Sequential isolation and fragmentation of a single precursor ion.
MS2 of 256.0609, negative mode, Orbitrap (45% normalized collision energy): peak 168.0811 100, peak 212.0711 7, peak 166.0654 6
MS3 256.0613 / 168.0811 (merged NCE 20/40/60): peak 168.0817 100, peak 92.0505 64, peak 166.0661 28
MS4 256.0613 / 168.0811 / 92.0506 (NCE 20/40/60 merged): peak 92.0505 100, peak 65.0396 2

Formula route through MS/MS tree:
C14H10NO4-, minus C2O4 gives C12H10N-, minus C6H4 gives C6H6N-
Q: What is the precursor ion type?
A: [M-H]-
Q: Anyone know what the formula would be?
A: C14H11NO4
Q: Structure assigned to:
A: 4,4'-Iminodibenzoic acid
Q: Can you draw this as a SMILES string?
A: c1cc(Nc2ccc(C(=O)O)cc2)ccc1C(=O)O
